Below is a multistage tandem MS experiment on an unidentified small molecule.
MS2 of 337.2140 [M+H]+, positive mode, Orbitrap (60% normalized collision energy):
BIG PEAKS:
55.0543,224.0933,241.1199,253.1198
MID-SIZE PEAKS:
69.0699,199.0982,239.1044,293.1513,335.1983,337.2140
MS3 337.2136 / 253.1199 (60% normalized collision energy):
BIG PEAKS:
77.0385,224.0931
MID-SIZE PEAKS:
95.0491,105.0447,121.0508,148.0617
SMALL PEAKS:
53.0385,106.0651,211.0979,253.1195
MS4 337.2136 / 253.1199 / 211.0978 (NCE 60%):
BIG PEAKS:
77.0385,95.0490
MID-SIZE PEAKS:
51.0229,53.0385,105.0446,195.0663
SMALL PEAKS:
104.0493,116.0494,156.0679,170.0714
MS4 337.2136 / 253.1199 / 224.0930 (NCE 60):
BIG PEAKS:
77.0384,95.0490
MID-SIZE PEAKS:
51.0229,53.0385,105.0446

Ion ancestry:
C19H25N6+, minus C6H12 gives C13H13N6+, minus CH2N2 gives C12H11N4+
C19H25N6+, minus C6H12 gives C13H13N6+, minus CH3N gives C12H10N5+
Formula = C19H24N6
Smiles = CC1CC(C)CN(c2nc(Nc3ccccc3)c3cnn(C)c3n2)C1
